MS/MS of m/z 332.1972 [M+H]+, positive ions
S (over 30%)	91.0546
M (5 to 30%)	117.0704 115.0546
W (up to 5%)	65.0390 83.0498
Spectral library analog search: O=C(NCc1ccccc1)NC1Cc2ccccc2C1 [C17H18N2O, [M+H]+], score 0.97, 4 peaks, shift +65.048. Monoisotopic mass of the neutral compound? 331.1896. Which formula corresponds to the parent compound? C18H25N3O3. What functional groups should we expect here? methoxy, secondary amine, benzene ring. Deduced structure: COCC(Cc1ccccc1)NCC1CCC(c2nc(C)no2)O1. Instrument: Bruker timsTOF Pro 2. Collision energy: 60 eV. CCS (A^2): 175.3.
